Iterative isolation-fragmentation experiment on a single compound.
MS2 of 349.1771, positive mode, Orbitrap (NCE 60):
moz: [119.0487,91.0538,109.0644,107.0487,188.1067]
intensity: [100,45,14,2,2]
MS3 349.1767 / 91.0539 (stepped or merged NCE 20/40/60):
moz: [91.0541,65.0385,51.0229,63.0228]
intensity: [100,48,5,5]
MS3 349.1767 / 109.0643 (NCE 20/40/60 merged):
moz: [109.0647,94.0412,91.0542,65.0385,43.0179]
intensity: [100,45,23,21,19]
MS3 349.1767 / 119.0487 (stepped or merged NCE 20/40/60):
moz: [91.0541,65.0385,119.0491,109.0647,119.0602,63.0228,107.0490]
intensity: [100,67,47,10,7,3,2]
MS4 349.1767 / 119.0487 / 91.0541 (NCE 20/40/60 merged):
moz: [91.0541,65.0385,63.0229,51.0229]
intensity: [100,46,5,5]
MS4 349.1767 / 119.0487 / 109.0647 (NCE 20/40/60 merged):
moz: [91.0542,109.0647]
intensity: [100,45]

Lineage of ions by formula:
C19H21N6O+, minus C12H14N6O gives C7H7+
C19H21N6O+, minus C11H14N6 gives C8H7O+, minus CO gives C7H7+
Adduct	[M+H]+
Formula	C19H20N6O
Smiles	Cc1ccccc1C(=O)N1CCN(c2cc(-n3cccn3)ncn2)CC1
